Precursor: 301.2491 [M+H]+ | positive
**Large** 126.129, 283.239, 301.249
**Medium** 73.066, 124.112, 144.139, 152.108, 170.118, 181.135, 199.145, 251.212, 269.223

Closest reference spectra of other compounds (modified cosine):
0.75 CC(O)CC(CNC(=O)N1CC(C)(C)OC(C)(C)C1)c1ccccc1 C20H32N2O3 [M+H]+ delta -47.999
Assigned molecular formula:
C16H32N2O3
Can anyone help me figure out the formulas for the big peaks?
283.239 C16H31N2O2+; 269.223 C15H29N2O2+; 170.118 C9H16NO2+; 144.139 C8H18NO+; 126.129 C8H16N+
Neutral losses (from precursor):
H2O (water) to 283.239; CH4O (methanol) to 269.223
Can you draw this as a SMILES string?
C1(C)(C)CN(C(=O)NCC(OC)C(C)(C)C)CC(C)(C)O1
Proper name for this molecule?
N-(2-methoxy-3,3-dimethylbutyl)-2,2,6,6-tetramethylmorpholine-4-carboxamide
Instrument:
Bruker timsTOF Pro 2
Energy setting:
stepped 20/40/60 eV
Collision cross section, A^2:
177.3
